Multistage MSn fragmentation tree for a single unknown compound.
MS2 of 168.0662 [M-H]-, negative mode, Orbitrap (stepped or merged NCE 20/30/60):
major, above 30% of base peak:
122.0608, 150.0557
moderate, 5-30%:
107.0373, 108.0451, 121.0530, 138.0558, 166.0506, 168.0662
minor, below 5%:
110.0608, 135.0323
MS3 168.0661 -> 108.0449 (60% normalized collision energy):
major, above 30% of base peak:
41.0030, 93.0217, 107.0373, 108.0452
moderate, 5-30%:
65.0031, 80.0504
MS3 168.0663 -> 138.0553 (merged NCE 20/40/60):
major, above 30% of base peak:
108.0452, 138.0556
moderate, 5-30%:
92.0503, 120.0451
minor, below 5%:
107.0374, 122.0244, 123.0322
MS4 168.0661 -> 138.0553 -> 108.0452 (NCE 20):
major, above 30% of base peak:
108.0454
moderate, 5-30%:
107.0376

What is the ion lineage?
C8H10NO3- -(C2H4O2)-> C6H6NO-
C8H10NO3- -(CH2O)-> C7H8NO2- -(CH2O)-> C6H6NO-
FORMULA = C8H11NO3
CLASS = Pyridines and derivatives / Pyridoxines
SMILES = c1(O)c(C)ncc(CO)c1CO
NAME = pyridoxine
REPORTED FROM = Homo sapiens, Escherichia coli
